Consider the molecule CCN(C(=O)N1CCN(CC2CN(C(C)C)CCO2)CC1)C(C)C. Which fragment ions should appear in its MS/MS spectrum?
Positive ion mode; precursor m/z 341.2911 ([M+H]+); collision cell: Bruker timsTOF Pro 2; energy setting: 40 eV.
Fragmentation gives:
BIG PEAKS (above 30% of base peak) at m/z 127.0877 [C6H11N2O+]; 72.0457 [C3H6NO+]; 114.0925 [C6H12NO+].
MID-SIZE PEAKS (5-30%) at m/z 183.1143 [C9H15N2O2+]; 142.1233 [C8H16NO+]; 171.0932; 99.0927 [C5H11N2+]; 199.0862.
SMALL PEAKS (below 5%) at m/z 100.1128 [C6H14N+]; 157.1341 [C8H17N2O+]; 228.2078 [C12H26N3O+]; 144.0822.
CCS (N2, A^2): 183.4
